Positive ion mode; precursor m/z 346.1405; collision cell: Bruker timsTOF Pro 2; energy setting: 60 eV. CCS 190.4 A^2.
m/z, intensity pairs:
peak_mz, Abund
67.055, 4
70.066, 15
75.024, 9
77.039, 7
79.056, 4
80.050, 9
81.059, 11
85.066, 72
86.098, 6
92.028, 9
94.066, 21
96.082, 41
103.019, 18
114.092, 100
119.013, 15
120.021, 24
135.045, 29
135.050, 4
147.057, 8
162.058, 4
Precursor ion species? [M+H]+. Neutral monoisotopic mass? 345.1325. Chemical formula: C17H19N3O5. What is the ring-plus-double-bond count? 10. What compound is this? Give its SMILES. COC(=O)c1ccc(-c2noc(CN3CCCCC(O)C3=O)n2)cc1. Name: methyl 4-{5-[(3-hydroxy-2-oxoazepan-1-yl)methyl]-1,2,4-oxadiazol-3-yl}benzoate.
